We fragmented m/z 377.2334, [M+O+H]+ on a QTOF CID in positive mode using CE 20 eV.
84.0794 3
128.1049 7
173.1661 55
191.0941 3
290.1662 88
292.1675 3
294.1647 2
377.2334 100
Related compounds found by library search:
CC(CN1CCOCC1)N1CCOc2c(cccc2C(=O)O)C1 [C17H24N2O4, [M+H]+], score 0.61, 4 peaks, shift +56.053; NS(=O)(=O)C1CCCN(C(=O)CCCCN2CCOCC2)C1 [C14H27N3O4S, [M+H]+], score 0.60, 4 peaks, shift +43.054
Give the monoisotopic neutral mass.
360.2325
Provide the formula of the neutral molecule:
C20H29FN4O
Composition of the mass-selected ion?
C20H30FN4O2+
Please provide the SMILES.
CCN(CCCN1CCCC1)C(=O)NCCc1c[nH]c2ccc(F)cc12
